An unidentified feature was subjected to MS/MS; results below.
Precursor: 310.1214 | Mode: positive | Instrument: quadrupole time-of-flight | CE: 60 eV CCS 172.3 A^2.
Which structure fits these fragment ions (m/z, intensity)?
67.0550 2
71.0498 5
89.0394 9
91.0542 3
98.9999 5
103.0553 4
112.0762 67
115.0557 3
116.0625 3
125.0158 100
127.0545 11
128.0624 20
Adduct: [M+H]+. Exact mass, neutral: 309.1132. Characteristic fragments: 125.0158 = chlorobenzyl, 91.0542 = benzyl/tropylium. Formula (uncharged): C16H20ClNO3. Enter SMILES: O=C(O)CC1CC(NC(=O)CCCc2ccc(Cl)cc2)C1. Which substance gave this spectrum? 2-{3-[4-(4-chlorophenyl)butanamido]cyclobutyl}acetic acid.
